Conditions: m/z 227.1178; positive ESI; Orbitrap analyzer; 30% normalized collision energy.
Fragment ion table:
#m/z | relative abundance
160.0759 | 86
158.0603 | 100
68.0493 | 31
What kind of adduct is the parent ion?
[M+H]+
Report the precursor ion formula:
C14H15N2O+
Neutral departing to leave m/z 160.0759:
C4H5N
MolecularFormula:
C14H14N2O
How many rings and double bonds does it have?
9
Class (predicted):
Organoheterocyclic compounds > Quinolines and derivatives > 8-hydroxyquinolines
Q: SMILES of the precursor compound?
C#CCN(C)Cc1ccc(O)c2ncccc12
